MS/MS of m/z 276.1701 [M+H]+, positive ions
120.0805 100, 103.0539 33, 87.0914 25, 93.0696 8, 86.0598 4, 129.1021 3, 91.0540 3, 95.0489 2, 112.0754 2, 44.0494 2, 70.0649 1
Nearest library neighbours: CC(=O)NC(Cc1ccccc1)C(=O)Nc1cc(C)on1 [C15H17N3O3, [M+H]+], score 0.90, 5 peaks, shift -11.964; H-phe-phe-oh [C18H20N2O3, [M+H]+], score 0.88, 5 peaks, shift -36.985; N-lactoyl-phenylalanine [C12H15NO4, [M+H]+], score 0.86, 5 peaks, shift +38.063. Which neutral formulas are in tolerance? C15H21N3O2 (-2.0 ppm), C10H21F4N3O (+2.7 ppm), C8H18FN9O (+3.6 ppm); 5 CHNOPSFCl formulas within 5 ppm. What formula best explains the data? C15H21N3O2. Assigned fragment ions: 120.0805 C8H10N+; 103.0539 C8H7+; 87.0914 C4H11N2+. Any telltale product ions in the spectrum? 120.0805 = phenylalanine immonium, 91.0540 = benzyl/tropylium. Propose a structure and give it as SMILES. CC(=O)N1CCN(C(=O)C(N)Cc2ccccc2)CC1. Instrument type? Orbitrap ID-X. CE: 60% (normalized).
